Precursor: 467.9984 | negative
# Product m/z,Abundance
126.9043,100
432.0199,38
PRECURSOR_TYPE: [M+Cl]-
Formula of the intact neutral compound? C18H16IN3O2
What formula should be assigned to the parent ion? C18H16ClIN3O2-
Proposed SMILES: COc1cccc(Nc2c(C(N)=O)cnc3c(C)cc(I)cc23)c1
Which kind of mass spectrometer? Orbitrap ID-X
Collision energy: stepped or merged NCE 15/20/60
